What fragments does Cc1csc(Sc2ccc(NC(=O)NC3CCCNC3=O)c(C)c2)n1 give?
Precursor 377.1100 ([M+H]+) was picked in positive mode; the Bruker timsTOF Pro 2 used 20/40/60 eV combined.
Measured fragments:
70.0652:54[C4H8N+] 86.0060:14[C3H4NS+] 107.0734:15[C7H9N+] 115.0871:100[C5H11N2O+] 129.9786:15[C4H4NS2+] 237.0520:15[C11H13N2S2+] 263.0313:60[C12H11N2OS2+] 377.1107:8[C17H21N4O2S2+]
Ion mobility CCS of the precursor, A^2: 192.3
